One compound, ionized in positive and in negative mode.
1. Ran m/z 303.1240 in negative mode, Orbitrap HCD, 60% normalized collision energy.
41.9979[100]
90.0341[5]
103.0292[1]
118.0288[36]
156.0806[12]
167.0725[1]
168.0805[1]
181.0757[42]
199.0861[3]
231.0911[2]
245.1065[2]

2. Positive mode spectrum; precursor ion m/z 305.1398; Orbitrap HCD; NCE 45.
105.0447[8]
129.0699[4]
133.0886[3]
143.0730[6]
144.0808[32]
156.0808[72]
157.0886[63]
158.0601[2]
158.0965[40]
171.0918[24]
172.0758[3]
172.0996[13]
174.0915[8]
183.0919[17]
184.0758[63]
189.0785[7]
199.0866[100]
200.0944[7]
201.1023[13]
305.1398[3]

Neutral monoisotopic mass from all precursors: 304.1313 from 303.1240 as [M-H]-, 304.1325 from 305.1398 as [M+H]+.
Chemical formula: C18H16N4O. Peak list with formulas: from the [M+H]+ precursor, 199.0866 C12H11N2O+, 184.0758 C12H10NO+, 158.0965 C11H12N+, 157.0886 C11H11N+, 156.0808 C11H10N+. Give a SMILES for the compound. Cc1ccc2nc(C)c(C(=O)NN=Cc3cccnc3)cc2c1. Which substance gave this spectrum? 2,6-dimethyl-N'-(3-pyridinylmethylene)-3-quinolinecarbohydrazide.
